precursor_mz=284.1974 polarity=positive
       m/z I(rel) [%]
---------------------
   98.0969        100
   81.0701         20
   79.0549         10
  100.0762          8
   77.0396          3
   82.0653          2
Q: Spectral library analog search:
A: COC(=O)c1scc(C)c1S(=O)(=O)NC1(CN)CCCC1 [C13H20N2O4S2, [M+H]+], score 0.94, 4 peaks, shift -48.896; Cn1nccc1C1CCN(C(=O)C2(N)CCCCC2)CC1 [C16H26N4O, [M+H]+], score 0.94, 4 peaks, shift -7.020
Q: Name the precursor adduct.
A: [M+H]+
Q: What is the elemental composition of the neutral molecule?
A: C14H25N3O3
Q: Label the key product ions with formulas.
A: 98.0969 C6H12N+, 81.0701 C6H9+, 79.0549 C6H7+
Q: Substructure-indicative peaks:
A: 100.0762 = methylene-morpholinium
Q: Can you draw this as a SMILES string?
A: CC(=O)NCC1CN(C(=O)C2(N)CCCCC2)CCO1
Q: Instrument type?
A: Bruker timsTOF Pro 2
Q: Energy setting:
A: 60 eV
Q: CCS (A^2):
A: 161.6
